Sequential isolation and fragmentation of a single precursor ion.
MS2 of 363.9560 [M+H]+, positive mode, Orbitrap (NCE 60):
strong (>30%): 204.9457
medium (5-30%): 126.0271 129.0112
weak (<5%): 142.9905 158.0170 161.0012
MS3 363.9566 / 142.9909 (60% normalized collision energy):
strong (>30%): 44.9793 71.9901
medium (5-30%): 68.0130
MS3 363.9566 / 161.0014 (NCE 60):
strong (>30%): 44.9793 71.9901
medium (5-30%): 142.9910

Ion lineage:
C11H9BrF2N3O2S+, minus C7H6BrF2N gives C4H3N2O2S+
Question: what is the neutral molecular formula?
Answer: C11H8BrF2N3O2S
Question: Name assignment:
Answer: 5-Amino-3-((4-bromo-2,6-difluorobenzyl)oxy)isothiazole-4-carboxamide
Question: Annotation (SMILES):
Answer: c1c(Br)cc(F)c(COc2nsc(N)c2C(N)=O)c1F
